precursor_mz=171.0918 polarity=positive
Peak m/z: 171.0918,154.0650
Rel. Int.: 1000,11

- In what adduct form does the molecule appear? [M+H]+
- Formula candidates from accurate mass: C11H10N2 (+0.7 ppm)
- Empirical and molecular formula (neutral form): C11H10N2
- Classification: Pyridines and derivatives / Phenylpyridines
- Structure, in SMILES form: Nc1ccc(-c2ccccc2)cn1
- Name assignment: 2-Amino-5-phenylpyridine
- Instrument: Orbitrap ID-X
- Which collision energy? 20% (normalized)
